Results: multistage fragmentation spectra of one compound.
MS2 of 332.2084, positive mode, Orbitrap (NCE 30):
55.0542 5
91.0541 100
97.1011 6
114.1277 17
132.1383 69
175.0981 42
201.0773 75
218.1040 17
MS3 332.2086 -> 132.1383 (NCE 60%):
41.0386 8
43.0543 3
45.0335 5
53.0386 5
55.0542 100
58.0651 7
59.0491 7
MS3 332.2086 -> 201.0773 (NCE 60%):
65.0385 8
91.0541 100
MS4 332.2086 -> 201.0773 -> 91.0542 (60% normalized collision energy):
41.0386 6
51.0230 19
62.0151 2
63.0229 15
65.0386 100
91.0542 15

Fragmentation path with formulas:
C17H26N5O2+ -(C10H8N4O)-> C7H18NO+
C17H26N5O2+ -(C7H17NO)-> C10H9N4O+ -(C3H2N4O)-> C7H7+
Question: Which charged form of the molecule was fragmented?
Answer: [M+H]+
Question: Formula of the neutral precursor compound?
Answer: C17H25N5O2
Question: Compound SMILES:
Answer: CCC(CC)(CO)CNC(=O)Nc1ncn(Cc2ccccc2)n1
